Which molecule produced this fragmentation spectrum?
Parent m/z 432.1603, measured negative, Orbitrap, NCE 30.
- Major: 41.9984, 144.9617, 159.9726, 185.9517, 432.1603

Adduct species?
[M-H]-
Neutral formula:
C23H29Cl2N3O
Known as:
NAcM-OPT
Compound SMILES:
CCCCN1CCC(N(Cc2ccccc2)C(=O)Nc2ccc(Cl)c(Cl)c2)CC1
